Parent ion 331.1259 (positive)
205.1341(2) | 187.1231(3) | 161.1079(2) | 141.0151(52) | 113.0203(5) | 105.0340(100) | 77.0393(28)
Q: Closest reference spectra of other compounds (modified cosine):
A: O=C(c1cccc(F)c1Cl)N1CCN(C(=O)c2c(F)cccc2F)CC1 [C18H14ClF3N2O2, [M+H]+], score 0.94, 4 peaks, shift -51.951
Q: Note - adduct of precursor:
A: [M+H]+
Q: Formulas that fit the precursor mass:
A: C18H16F2N2O2 (+1.9 ppm), C12H18N4O7 (+3.3 ppm), C8H17F3N8OS (-3.6 ppm); 66 CHNOPSFCl formulas within 10 ppm
Q: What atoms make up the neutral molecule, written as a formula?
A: C18H16F2N2O2
Q: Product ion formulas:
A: 141.0151 C7H3F2O+, 113.0203 C6H3F2+, 105.0340 C7H5O+
Q: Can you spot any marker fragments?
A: 105.0340 = benzoyl
Q: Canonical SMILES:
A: Fc1cc(F)ccc1C(=O)N1CCN(C(=O)c2ccccc2)CC1
Q: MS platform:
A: Bruker timsTOF Pro 2
Q: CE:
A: 40 eV
Q: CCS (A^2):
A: 176.5
